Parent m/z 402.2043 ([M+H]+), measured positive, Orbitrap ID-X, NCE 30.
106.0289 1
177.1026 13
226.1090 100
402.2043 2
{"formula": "C22H23N7O", "smiles": "Cc1ccc(-c2nn(C(C)(C)CNC(=O)c3ccncc3)c3ncnc(N)c23)cc1"}
